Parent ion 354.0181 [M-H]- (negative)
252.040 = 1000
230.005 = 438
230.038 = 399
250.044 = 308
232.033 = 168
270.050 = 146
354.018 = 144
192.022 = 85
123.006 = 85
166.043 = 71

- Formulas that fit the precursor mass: C13H13ClF3NO3S (-0.8 ppm), C9H19Cl2NO7S (-1.6 ppm), C16H9N3O5S (-2.6 ppm), C12H5N9O3S (+5.0 ppm); 69 CHNOPSFCl formulas within 5 ppm
- MolecularFormula: C13H13ClF3NO3S
- Resolved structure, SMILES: CN(C(=O)CCC(F)(F)F)C1CS(=O)(=O)c2ccc(Cl)cc21
- MS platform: Orbitrap ID-X
- Which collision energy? 20% (normalized)
